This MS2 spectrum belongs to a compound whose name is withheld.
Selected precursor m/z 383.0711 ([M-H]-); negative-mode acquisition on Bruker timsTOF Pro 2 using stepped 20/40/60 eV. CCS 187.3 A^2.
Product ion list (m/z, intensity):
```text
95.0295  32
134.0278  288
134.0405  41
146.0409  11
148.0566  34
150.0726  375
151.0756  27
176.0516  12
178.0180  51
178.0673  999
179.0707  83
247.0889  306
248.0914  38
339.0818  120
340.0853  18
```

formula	C16H17FN2O6S
smiles	O=C(O)C1CS(=O)(=O)CCN1C(=O)C1CCN(c2ccc(F)cc2)C1=O
